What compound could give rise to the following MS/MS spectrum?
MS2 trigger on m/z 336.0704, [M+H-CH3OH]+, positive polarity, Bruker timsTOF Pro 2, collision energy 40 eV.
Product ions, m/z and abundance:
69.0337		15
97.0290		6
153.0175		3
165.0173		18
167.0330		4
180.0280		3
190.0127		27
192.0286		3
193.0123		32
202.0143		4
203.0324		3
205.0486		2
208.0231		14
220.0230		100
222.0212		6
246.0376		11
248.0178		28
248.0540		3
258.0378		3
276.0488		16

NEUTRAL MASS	367.0890
PRECURSOR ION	C16H15FNO4S+
FRAGMENTS	248.0178 C12H7FNO2S+; 220.0230 C11H7FNOS+; 193.0123 C10H6FOS+; 190.0127 C10H5FNS+; 165.0173 C9H6FS+
NEUTRAL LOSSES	C4H8O2 (C4H8O2) to 248.0178
FORMULA	C17H18FNO5S
RDBE	9
GROUPS	ester; amide; methoxy; benzene ring; thiophene; aryl fluoride
SMILES	COCc1c(C(=O)NC2(C(=O)OC)CCOC2)sc2cccc(F)c12
